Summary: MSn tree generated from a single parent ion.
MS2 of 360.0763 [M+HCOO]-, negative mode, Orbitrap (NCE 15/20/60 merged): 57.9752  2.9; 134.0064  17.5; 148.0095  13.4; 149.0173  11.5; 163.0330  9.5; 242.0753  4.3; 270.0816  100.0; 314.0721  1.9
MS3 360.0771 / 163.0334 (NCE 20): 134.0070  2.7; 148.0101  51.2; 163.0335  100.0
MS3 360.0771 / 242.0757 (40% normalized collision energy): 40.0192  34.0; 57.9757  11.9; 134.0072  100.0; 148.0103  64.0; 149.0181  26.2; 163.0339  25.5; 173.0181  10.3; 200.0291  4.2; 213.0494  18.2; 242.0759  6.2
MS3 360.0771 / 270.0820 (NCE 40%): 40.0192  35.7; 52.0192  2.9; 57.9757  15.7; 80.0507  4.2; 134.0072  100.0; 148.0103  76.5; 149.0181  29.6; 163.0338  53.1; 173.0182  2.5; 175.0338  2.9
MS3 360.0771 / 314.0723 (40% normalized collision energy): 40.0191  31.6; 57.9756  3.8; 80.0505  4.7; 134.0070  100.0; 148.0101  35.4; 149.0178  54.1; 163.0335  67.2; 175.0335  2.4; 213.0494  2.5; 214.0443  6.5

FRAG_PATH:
C15H14N5O4S-, minus C7H7N3O4 gives C8H7N2S-
C15H14N5O4S-, minus C2H2O4 gives C13H12N5S-
C15H14N5O4S-, minus CH2O2 gives C14H12N5O2S-
Which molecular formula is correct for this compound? C14H13N5O2S. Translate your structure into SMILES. O=C(O)c1cn(C2CCN(c3nc4ccccc4s3)C2)nn1.
